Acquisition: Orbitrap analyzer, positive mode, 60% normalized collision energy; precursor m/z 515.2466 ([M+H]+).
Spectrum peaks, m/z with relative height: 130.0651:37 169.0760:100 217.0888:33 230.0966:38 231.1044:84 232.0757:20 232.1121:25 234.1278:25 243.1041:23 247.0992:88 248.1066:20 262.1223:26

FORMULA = C30H31FN4O3
SMILES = COc1ccc(C2NC(C(=O)O)Cc3c2[nH]c2ccccc32)cc1CN1CCN(c2ccccc2F)CC1
NAME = trans-Ned 19
